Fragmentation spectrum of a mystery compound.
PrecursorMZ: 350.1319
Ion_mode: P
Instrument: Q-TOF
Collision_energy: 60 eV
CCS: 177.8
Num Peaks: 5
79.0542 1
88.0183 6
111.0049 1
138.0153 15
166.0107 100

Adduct [M+H]+ -> M = 350.1319 - 1.0073 = 349.1246 Da
Elemental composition C17H17F2N3O3 (+2.4 ppm, RDBE 10), picked from 75 formulas within 10 ppm.
Here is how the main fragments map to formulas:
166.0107 C8H2F2NO+, loss of C9H16N2O2
138.0153 C7H2F2N+, loss of C10H16N2O3
Structure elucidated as C1CC2(C(=O)NC)CN(C(=O)c3c(F)cc(C#N)cc3F)CC2CO1; its formula is C17H17F2N3O3.
